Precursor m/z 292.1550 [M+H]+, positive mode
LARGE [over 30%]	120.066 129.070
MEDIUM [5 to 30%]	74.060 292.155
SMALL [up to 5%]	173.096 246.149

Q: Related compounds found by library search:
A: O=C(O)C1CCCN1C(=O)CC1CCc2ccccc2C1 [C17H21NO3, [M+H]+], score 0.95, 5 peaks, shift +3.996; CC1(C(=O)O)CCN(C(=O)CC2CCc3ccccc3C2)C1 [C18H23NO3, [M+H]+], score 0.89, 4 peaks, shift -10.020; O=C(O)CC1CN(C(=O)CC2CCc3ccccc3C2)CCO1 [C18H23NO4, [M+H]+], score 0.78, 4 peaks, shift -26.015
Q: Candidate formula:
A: C16H21NO4
Q: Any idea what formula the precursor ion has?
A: C16H22NO4+
Q: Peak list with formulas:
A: 246.149 C15H20NO2+; 173.096 C12H13O+; 129.070 C10H9+; 120.066 C4H10NO3+; 74.060 C3H8NO+
Q: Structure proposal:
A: CC(O)(CNC(=O)CC1CCc2ccccc2C1)C(=O)O
Q: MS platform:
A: Bruker timsTOF Pro 2
Q: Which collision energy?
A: 20 eV
Q: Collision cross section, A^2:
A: 166.4
